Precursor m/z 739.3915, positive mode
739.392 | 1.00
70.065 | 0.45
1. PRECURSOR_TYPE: [M+H]+
2. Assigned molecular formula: C40H50N8O6
3. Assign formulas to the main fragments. 70.065 C4H8N+
4. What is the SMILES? COC(=O)NC(C(=O)N1CCCC1c1ncc(-c2ccc(-c3ccc(-c4cnc(C5CCCN5C(=O)C(NC(=O)OC)C(C)C)[nH]4)cc3)cc2)[nH]1)C(C)C
5. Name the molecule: Daclatasvir
6. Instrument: Orbitrap ID-X
7. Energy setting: NCE 20%
